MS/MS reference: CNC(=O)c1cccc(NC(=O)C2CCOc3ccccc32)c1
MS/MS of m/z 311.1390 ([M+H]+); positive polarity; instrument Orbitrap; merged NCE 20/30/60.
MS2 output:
+++ [> 30 %]: [105.070 [C8H9+] / 133.065 [C9H9O+] / 151.087 [C8H11N2O+] / 280.097 [C17H14NO3+]]
++ [5–30 %]: [58.029 [C2H4NO+] / 79.054 [C6H7+] / 94.065 [C6H8N+] / 103.054 [C8H7+] / 196.076 [C13H10NO+] / 311.139 [C18H19N2O3+]]
+ [≤ 5 %]: [91.054 [C7H7+] / 95.049 [C6H7O+] / 115.054 [C9H7+] / 120.044 [C7H6NO+] / 154.065 / 242.082]
